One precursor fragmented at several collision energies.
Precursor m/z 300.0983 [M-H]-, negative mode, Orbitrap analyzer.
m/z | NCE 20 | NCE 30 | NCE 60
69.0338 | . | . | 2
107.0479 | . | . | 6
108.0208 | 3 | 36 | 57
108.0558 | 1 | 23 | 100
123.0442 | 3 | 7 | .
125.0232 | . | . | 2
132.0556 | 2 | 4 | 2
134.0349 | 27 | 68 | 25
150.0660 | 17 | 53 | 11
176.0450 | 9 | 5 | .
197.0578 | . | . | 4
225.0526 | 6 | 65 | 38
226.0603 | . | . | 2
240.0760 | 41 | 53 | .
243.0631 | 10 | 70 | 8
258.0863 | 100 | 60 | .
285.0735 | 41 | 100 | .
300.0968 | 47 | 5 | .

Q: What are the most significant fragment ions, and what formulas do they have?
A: 285.0735 C14H11N3O4-, 258.0863 C13H12N3O3-, 243.0631 C12H9N3O3-, 240.0760 C13H10N3O2-, 225.0526 C12H7N3O2-
Q: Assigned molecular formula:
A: C15H15N3O4
Q: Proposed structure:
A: COc1ccc(Oc2ncccc2NC(C)=O)c(C(N)=O)c1
